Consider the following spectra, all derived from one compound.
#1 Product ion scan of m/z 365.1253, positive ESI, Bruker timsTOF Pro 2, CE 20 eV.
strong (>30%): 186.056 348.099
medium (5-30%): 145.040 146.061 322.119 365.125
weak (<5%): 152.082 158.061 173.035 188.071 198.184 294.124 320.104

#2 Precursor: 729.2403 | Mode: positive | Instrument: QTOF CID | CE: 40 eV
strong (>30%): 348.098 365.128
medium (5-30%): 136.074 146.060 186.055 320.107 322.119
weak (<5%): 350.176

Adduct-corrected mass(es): 364.1180 from 365.1253 as [M+H]+, 364.1165 from 729.2403 as [2M+H]+.
FORMULA	C19H16N4O4
FRAGMENTS	from the [2M+H]+ precursor, 348.098 C19H14N3O4+; 322.119 C18H16N3O3+; 186.055 C11H8NO2+; 146.060 C9H8NO+
SMILES	NC(=O)Nc1cccc(NC(=O)c2cc(-c3ccc4c(c3)CCO4)no2)c1
